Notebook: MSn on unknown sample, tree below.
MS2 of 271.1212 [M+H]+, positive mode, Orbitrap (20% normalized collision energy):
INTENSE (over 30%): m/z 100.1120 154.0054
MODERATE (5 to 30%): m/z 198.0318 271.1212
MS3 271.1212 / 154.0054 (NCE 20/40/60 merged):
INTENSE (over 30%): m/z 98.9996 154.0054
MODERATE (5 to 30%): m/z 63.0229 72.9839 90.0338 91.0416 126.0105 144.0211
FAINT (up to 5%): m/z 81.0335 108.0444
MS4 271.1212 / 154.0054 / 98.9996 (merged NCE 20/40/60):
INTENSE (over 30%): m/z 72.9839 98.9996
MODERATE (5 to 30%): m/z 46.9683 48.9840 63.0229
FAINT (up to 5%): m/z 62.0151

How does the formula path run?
C13H20ClN2O2+, minus C6H15NO gives C7H5ClNO+, minus C2HNO gives C5H4Cl+
{"formula": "C13H19ClN2O2", "class": "Benzenoids > Benzene and substituted derivatives > Benzoic acids and derivatives", "smiles": "CCN(CC)CCOC(=O)c1ccc(N)cc1Cl", "name": "Chloroprocaine"}
